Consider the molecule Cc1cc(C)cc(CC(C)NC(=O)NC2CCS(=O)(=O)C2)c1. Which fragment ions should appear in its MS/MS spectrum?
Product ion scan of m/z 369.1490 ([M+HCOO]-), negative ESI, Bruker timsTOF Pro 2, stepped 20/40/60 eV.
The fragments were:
- large [30-100%]: 117.0015 [C4H5O2S-]; 323.1442 [C16H23N2O3S-]
- medium [5-30%]: 63.9630 [O2S-]; 78.9869 [CH3O2S-]; 177.0329 [C5H9N2O3S-]; 205.1339 [C12H17N2O-]; 369.1461
- small [0-5%]: 324.1399
CCS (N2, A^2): 188.1
